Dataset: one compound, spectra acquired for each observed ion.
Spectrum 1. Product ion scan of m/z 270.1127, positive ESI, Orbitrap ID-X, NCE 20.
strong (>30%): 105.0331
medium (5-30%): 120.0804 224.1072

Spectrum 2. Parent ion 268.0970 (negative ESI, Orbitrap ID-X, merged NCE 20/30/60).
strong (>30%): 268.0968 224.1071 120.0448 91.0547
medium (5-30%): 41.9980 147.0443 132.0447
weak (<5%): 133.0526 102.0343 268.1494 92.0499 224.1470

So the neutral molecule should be 269.1054 from 270.1127 as [M+H]+; 269.1043 from 268.0970 as [M-H]-.
{"formula": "C16H15NO3", "fragments": "from the [M-H]- precursor, 224.1071 C15H14NO-; 147.0443 C9H7O2-; 120.0448 C7H6NO-; 91.0547 C7H7-; 41.9980 CNO-", "smiles": "O=C(NC(Cc1ccccc1)C(=O)O)c1ccccc1", "name": "N-Benzoyl-l-phenylalanine"}
